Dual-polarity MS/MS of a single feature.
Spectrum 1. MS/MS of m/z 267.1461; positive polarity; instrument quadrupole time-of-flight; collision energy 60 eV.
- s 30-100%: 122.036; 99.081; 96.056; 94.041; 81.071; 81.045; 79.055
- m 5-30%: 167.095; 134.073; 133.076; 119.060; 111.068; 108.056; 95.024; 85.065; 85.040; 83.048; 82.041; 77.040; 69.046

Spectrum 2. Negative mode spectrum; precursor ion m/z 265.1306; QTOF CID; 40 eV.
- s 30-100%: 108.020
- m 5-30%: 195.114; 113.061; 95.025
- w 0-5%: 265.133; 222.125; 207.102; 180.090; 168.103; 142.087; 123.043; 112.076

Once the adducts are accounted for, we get 266.1388 from 267.1461 as [M+H]+; 266.1379 from 265.1306 as [M-H]-.
{"formula": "C12H18N4O3", "fragments": "from the [M+H]+ precursor, 99.081 C6H11O+; 96.056 C4H6N3+; 94.041 C4H4N3+; 81.071 C6H9+; 79.055 C6H7+", "smiles": "C(N)(=O)Cn1cc(NC(=O)C2(C)CCCOC2)cn1"}
